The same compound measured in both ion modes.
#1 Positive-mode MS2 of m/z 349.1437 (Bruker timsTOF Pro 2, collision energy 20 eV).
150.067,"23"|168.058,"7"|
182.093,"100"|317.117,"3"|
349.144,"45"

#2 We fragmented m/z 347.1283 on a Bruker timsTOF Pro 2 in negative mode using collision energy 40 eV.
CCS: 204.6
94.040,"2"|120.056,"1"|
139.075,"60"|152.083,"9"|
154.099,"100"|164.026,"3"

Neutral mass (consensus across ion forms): 348.1364 from 349.1437 as [M+H]+; 348.1356 from 347.1283 as [M-H]-
formula	C17H21ClN4O2
fragments	from the [M-H]- precursor, 154.099 C7H12N3O-; 152.083 C7H10N3O-
smiles	COCCc1cc(NC(=O)N2CCc3cc(Cl)ccc3C2)n(C)n1
